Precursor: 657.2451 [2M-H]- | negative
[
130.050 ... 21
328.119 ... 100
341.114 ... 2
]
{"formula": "C18H19NO5", "fragments": "328.119 C18H18NO5-; 130.050 C5H8NO3-", "smiles": "O=C(O)C1CN(C(=O)CCc2ccc(-c3ccccc3)o2)CCO1", "instrument": "Bruker timsTOF Pro 2", "collision_energy": "40 eV", "ccs": "251.3"}
